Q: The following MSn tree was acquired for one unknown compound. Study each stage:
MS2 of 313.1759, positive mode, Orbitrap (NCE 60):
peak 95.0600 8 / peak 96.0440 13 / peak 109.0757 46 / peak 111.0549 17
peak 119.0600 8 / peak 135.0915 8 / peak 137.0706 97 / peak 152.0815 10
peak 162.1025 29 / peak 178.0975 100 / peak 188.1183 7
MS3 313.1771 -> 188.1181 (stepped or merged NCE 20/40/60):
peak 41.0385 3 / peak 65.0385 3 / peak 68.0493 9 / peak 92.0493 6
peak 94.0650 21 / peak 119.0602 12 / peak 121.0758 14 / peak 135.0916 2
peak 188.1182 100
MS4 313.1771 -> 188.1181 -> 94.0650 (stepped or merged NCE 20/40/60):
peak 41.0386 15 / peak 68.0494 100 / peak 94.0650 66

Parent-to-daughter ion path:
C16H21N6O+ -(C5H7N3O)-> C11H14N3+
Adduct: [M+H]+
Formula: C16H20N6O
Smiles: COc1cc(N2CCN(c3ccnc(C4CC4)n3)CC2)ncn1
Name: 2-Cyclopropyl-4-[4-(6-methoxypyrimidin-4-yl)piperazin-1-yl]pyrimidine
